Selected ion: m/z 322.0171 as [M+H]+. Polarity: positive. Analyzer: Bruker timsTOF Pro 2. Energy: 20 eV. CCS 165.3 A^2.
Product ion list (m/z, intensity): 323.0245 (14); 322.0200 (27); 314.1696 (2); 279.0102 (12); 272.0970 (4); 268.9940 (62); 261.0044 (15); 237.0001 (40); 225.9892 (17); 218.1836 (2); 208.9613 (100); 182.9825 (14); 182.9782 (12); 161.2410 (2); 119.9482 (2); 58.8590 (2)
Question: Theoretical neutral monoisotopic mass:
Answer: 321.0113
Question: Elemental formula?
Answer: C13H12BrN3O2
Question: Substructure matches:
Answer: imide, nitrile, urea, benzene ring, aryl bromide
Question: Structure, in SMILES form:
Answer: N#CCCN1C(=O)CC(c2cccc(Br)c2)NC1=O
Question: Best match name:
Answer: 3-[(4R)-4-(3-bromophenyl)-2,6-dioxo-1,3-diazinan-1-yl]propanenitrile
